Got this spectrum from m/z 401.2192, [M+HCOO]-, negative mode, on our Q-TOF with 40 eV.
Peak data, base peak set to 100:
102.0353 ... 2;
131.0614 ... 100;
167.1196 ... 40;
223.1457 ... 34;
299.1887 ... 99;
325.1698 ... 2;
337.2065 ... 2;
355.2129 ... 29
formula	C20H28N4O2
smiles	CCC(=O)N1CCCC(C(=O)NC(C)(C)c2nc3ccccc3n2C)C1
